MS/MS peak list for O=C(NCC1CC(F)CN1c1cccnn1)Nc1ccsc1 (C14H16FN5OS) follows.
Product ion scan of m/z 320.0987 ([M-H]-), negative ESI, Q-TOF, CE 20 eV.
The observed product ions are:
mass I Ion
300.0918 0.30 C14H14N5OS-
221.0856 0.06
201.0766 0.34
175.1008 0.03
175.0972 0.11 C9H11N4-
98.0074 1.00 C4H4NS-
94.0415 0.32 C4H4N3-
